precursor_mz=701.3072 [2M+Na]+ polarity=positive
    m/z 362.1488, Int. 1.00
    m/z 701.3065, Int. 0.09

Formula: C19H21N3O3
Instrument: Bruker timsTOF Pro 2
Collision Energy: 20 eV
Ccs: 251.8
